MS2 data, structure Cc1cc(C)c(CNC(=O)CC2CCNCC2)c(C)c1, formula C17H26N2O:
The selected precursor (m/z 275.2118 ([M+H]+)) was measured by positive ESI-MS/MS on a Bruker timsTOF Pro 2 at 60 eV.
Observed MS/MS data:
77.0383:10 79.0549:11 81.0475:3 82.0660:16 83.0517:3 91.0549:46 93.0705:5 104.0622:2 105.0709:28 115.0562:17 116.0640:3 117.0703:26 118.0787:13 119.0607:4 129.0681:3 131.0863:3 133.1019:100
